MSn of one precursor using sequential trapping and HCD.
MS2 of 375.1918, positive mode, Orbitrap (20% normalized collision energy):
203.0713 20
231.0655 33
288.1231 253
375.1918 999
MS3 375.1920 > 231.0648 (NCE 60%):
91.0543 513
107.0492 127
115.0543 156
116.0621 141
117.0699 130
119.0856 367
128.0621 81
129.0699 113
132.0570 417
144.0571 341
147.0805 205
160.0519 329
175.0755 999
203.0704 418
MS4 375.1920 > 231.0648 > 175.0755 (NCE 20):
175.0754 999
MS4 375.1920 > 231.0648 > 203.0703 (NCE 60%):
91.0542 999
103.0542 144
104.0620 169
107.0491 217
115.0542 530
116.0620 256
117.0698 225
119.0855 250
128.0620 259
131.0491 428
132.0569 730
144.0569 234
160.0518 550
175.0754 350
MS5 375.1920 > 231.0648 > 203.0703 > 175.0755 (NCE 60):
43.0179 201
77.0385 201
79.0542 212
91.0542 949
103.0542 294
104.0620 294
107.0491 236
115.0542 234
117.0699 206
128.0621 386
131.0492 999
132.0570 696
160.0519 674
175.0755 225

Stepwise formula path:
C20H27N2O5+ -(C7H16N2O)-> C13H11O4+ -(C2O2)-> C11H11O2+
C20H27N2O5+ -(C7H16N2O)-> C13H11O4+ -(CO)-> C12H11O3+ -(CO)-> C11H11O2+
ADDUCT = [M+H]+
FORMULA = C20H26N2O5
SMILES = Cc1c(CC(=O)NCCCN2CCOCC2)c(=O)oc2c(C)c(O)ccc12
